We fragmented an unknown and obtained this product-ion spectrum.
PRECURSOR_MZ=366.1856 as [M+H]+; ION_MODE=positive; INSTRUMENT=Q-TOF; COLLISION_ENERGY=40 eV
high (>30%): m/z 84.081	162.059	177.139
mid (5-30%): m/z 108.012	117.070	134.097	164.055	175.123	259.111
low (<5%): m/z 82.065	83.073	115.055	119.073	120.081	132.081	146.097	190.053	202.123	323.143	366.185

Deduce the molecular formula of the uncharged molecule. C18H27N3O3S. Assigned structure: N1(c2ccccc2C)CCN(C(=O)C2CCCN(S(C)(=O)=O)C2)CC1.
